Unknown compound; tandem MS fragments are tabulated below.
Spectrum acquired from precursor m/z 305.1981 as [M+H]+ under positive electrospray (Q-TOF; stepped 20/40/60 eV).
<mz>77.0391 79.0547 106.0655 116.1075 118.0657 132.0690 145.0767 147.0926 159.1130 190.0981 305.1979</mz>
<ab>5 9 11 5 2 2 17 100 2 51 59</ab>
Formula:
C16H24N4O2
Annotated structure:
Cc1ncc2c(n1)CCC(NC(=O)N1CC(OC(C)C)C1)C2
